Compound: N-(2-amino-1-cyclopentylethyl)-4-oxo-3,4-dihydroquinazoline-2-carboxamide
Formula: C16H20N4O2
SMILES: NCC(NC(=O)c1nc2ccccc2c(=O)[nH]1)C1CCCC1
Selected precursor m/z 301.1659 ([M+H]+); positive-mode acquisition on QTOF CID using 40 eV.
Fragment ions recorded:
strong (>30%): 95.087 [C7H11+] 145.040 [C8H5N2O+]
medium (5-30%): 93.071 [C7H9+] 147.055 [C8H7N2O+] 172.052 [C9H6N3O+] 173.035 [C9H5N2O2+] 190.062 [C9H8N3O2+] 202.063 283.156 [C16H19N4O+]
weak (<5%): 112.113 [C7H14N+] 117.045 [C7H5N2+] 130.029 [C8H4NO+] 266.130 [C16H16N3O+] 284.140 [C16H18N3O2+]
